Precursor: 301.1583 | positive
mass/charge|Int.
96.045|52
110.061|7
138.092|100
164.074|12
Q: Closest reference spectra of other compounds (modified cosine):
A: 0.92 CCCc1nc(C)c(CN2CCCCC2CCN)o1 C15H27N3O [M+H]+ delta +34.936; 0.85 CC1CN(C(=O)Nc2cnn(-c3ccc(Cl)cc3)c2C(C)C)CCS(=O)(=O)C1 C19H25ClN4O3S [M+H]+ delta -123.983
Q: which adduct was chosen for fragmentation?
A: [M+H]+
Q: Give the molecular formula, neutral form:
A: C14H24N2O3S
Q: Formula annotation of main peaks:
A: 164.074 C6H14NO2S+; 138.092 C8H12NO+; 110.061 C6H8NO+; 96.045 C5H6NO+
Q: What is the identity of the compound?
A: 5-{[3-(methanesulfonylmethyl)pyrrolidin-1-yl]methyl}-4-methyl-2-propyl-1,3-oxazole
Q: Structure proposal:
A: CCCc1nc(C)c(CN2CCC(CS(C)(=O)=O)C2)o1
Q: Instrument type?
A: Bruker timsTOF Pro 2
Q: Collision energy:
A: 40 eV
Q: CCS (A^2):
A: 172.4
